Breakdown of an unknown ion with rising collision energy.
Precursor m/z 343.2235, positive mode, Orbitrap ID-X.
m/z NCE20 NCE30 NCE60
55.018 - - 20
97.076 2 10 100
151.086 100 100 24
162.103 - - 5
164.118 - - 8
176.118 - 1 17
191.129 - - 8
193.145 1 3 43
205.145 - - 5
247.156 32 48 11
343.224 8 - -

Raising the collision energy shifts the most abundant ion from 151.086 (C8H11N2O+) to 97.076 (C5H9N2+).
ADDUCT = [M+H]+
FRAGMENTS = 247.156 C13H19N4O+; 193.145 C10H17N4+; 176.118 C10H14N3+; 151.086 C8H11N2O+; 97.076 C5H9N2+; 55.018 C3H3O+
FORMULA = C18H26N6O
SMILES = C1CC1c1nc(C2CCCN(C(=O)CCn3nc(C)cc3C)C2)n[nH]1
NAME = 1-[3-(5-CYCLOPROPYL-4H-1,2,4-TRIAZOL-3-YL)PIPERIDIN-1-YL]-3-(3,5-DIMETHYL-1H-PYRAZOL-1-YL)PROPAN-1-ONE
